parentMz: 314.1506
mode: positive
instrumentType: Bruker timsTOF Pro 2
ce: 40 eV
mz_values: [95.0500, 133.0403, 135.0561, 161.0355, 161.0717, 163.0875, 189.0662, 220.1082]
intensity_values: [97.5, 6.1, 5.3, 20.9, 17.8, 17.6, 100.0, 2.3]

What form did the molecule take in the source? [M+H]+. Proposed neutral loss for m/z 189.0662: C7H11NO. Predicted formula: C17H19N3O3. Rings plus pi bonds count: 10. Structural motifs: amide, benzene ring, furan, imidazole. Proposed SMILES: CCn1c(=O)[nH]c2cc(C(=O)N(C)Cc3ccc(C)o3)ccc21.
